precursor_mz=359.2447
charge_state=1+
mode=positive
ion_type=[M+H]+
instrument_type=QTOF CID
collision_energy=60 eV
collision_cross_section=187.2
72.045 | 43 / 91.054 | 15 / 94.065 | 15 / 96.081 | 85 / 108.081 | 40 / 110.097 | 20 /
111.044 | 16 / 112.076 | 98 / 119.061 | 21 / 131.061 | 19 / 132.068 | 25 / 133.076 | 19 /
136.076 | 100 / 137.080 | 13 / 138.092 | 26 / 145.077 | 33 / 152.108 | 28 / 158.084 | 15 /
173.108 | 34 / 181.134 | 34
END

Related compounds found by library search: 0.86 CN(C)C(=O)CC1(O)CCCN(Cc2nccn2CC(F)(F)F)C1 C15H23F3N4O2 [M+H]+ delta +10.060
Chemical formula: C20H30N4O2
Major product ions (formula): 136.076 C8H10NO+; 112.076 C6H10NO+; 96.081 C6H10N+
RDBE: 8
Propose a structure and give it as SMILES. CCCn1c(CN2CCCC(O)(CC(=O)N(C)C)C2)nc2ccccc21
